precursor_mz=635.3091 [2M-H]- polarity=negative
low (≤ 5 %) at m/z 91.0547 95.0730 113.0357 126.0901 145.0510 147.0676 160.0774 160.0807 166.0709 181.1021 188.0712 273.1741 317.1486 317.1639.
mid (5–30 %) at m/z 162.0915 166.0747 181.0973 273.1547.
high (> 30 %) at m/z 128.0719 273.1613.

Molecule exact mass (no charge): 318.1580. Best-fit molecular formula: C17H22N2O4. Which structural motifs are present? carboxylic acid, amide, benzene ring, piperidine. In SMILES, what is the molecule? Cc1ccc(C(=O)N(C)CC(=O)N2CCCC(C(=O)O)C2)cc1. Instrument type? Bruker timsTOF Pro 2. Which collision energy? 60 eV. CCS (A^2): 244.8.
